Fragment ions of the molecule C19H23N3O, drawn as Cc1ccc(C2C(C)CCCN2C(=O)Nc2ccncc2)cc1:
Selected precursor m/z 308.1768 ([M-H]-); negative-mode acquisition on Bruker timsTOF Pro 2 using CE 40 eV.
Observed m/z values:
short (≤ 5 %): 78.035 96.082 | medium (5–30 %): 93.045 308.178 186.129 | tall (> 30 %): 119.025 91.056
